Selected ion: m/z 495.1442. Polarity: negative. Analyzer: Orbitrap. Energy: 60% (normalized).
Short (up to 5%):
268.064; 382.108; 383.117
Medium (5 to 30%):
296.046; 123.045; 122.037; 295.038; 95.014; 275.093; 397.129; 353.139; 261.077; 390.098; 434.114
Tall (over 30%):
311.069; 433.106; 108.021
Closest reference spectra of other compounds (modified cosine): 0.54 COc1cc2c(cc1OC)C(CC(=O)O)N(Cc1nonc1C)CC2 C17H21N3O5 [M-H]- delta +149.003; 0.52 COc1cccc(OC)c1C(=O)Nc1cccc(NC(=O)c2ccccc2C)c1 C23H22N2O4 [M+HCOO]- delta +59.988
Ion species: [M+HCOO]-
Formulas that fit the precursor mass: C24H23ClN4O3 (+0.3 ppm), C14H32ClN4O6PS (-1.9 ppm), C14H29ClFN4O7P (+3.0 ppm), C17H34Cl2FN2O2PS (+4.5 ppm); 135 CHNOPSFCl formulas within 5 ppm
What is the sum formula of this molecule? C24H23ClN4O3
MS2 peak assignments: 433.106 C23H18ClN4O3-; 268.064 C15H11ClN3-; 123.045 C7H7O2-
Report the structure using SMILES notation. COc1cc(OC)cc(C(=O)Nc2ccc(Cl)c(-c3nc4ccc(N(C)C)cc4[nH]3)c2)c1
Putative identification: HhAntag
